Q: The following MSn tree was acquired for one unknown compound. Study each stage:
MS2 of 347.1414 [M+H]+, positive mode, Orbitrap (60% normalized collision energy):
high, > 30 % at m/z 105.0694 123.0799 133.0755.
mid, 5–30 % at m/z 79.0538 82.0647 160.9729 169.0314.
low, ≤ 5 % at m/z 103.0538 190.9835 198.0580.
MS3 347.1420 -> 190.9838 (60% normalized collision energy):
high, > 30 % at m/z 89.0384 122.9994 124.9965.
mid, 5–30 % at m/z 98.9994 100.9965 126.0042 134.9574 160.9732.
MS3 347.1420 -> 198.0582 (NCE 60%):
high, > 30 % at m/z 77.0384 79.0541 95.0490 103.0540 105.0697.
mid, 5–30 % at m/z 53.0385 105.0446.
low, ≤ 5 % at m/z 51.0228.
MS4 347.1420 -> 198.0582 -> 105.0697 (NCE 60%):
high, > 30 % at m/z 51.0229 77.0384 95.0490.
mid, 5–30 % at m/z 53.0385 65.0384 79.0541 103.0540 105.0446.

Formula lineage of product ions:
C18H23N2O3S+ -(C9H11NO)-> C9H12NO2S+ -(CH3NO2S)-> C8H9+
Formula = C18H22N2O3S
Smiles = Cc1ccc(S(=O)(=O)N2CCCC(Oc3ccncc3)C2)c(C)c1
